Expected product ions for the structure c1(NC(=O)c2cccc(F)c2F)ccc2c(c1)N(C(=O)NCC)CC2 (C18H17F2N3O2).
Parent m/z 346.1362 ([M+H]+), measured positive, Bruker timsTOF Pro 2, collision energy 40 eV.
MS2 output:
|Mass|Relative|
|---|---|
|113.0201|5|
|118.0653|8|
|134.0605|5|
|136.0763|27|
|140.0307|4|
|141.0152|100|
|144.0448|9|
|162.0554|14|
|246.0726|5|
|255.0730|4|
|257.0883|3|
|273.0833|3|
|275.0991|8|
|301.0784|3|
CCS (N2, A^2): 182.2
